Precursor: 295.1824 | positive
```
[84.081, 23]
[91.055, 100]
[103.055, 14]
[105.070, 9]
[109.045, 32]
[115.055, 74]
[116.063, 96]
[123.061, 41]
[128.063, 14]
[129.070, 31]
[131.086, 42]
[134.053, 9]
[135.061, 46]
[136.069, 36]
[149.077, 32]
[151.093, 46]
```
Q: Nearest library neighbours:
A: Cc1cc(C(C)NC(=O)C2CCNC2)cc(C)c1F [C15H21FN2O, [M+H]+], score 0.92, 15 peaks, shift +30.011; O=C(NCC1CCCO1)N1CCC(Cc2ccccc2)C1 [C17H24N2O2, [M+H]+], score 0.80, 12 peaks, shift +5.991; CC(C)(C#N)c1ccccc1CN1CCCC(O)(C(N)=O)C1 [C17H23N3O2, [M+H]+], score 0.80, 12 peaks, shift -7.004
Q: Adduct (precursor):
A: [M+H]+
Q: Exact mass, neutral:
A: 294.1744
Q: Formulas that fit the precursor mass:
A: C18H27ClO (+0.3 ppm), C16H23FN2O2 (+2.6 ppm), C15H28ClFO2 (-3.6 ppm), C16H26N2OS (-5.0 ppm), C11H21F3N6 (-9.7 ppm); 14 CHNOPSFCl formulas within 10 ppm
Q: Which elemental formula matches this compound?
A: C16H23FN2O2
Q: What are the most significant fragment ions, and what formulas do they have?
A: 151.093 C10H12F+; 149.077 C10H10F+; 136.069 C9H9F+; 135.061 C9H8F+; 123.061 C8H8F+; 115.055 C9H7+; 109.045 C7H6F+; 91.055 C7H7+
Q: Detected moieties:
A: alcohol; urea; benzene ring; piperidine; aryl fluoride
Q: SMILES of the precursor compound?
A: Cc1cc(C(C)NC(=O)N2CCCC(O)C2)cc(C)c1F
Q: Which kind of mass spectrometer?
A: Bruker timsTOF Pro 2
Q: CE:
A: 60 eV
Q: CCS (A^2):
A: 171.3
